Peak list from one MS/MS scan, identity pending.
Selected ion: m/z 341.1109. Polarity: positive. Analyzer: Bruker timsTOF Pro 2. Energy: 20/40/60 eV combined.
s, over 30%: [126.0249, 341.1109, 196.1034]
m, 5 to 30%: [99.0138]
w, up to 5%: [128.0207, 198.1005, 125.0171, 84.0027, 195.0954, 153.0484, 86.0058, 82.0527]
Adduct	[M+H]+
Formula	C14H20N4O2S2
Groups	aniline nitrogen, sulfonamide, pyrazole, thiazole
Smiles	c1(NS(=O)(=O)c2cnn(C)c2)nc2c(s1)CC(CCC)CC2
